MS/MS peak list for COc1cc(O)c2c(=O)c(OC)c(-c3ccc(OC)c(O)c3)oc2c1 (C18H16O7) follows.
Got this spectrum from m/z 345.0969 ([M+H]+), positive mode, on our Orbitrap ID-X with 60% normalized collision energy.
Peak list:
{"mzs": [151.0389,167.0339,203.0704,216.0422,231.0654,245.0444,259.0602,287.0553,300.0267,301.0711,314.0430,315.0500,329.0655,330.0734], "intensities": [3,4,6,2,33,2,82,79,2,4,2,100,9,16], "assignment": ["","","","","","","","C15H11O6+","","C16H13O6+","C16H10O7+","C16H11O7+","C17H13O7+","C17H14O7+"]}
